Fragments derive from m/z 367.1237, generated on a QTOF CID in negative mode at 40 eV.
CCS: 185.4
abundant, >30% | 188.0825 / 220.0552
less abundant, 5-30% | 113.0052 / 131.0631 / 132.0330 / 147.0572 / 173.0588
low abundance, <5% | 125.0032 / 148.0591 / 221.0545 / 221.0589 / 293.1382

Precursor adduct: [M-H]-
Empirical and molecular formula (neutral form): C19H20N4O2S
Report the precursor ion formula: C19H19N4O2S-
Annotated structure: c1(C)nnc(SCC(=O)Nc2ccc(C)cc2)n1-c1ccc(OC)cc1
